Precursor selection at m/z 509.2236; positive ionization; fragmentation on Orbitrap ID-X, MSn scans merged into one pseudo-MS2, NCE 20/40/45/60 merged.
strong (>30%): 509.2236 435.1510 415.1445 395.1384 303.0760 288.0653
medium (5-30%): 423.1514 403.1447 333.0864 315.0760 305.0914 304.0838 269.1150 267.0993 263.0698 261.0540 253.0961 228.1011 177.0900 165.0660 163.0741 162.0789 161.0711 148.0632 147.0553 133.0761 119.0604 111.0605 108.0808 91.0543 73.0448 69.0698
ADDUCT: [M+H]+
FORMULA: C24H31ClF2N6O2
SMILES: CC1CN(c2ncc(Cl)c(Nc3ccc4c(c3)n(CCC(C)(C)O)c(=O)n4C)n2)CC(C)C1(F)F
